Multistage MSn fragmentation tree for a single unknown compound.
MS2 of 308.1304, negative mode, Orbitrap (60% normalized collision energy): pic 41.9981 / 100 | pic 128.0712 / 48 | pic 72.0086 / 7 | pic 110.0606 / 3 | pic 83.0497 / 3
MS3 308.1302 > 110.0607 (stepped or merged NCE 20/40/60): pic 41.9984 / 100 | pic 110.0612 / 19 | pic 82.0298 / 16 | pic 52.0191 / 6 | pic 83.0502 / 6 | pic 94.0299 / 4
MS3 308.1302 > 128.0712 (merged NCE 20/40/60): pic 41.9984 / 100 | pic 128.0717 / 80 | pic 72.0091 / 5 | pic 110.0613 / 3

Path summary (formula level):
C16H19FNO4- -(C10H11FO3)-> C6H8NO-
C16H19FNO4- -(C10H9FO2)-> C6H10NO2-
adduct	[M-H]-
formula	C16H20FNO4
smiles	C(c1cccc(F)c1)C(CNC(=O)C1CCCCO1)C(=O)O
